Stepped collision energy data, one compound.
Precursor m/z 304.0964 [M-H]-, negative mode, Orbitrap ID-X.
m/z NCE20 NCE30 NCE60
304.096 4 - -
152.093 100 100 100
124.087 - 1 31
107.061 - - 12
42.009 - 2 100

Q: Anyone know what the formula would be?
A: C14H16ClN5O
Q: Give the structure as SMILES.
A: O=C(Cc1cccc(Cl)c1)N1CCCC(c2nn[nH]n2)C1
